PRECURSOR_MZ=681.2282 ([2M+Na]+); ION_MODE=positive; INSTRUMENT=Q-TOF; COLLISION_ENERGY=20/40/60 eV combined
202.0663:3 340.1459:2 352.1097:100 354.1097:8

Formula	C17H19N3O2S
Groups	amide, lactam, benzene ring, thiazole
Smiles	Cc1sc(CCNC(=O)C2CCC(=O)N2)nc1-c1ccccc1
